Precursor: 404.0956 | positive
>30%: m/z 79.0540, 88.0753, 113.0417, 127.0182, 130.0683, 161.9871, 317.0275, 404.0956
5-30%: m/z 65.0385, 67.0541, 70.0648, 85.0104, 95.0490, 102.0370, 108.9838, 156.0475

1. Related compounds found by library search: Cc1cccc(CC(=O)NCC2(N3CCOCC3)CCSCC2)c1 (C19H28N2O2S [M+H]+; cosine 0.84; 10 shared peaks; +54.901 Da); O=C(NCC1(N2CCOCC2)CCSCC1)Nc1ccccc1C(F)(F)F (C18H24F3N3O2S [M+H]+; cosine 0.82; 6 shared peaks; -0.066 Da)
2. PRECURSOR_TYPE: [M+H]+
3. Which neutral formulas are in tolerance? C17H16F3NO7 (+1.1 ppm), C17H23Cl2N3O2S (-1.2 ppm), C15H13N7O7 (+1.7 ppm), C18H18ClN5O2S (+3.3 ppm), C14H24Cl2FN3O3S (-4.0 ppm); 98 CHNOPSFCl formulas within 5 ppm
4. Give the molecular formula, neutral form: C17H23Cl2N3O2S
5. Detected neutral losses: C4H9NO (morpholine) to 317.0275
6. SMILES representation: O=C(NCC1(N2CCOCC2)CCSCC1)Nc1ccc(Cl)c(Cl)c1
7. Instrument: Orbitrap ID-X, MSn scans merged into one pseudo-MS2
8. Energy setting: merged NCE 20/30/40/60
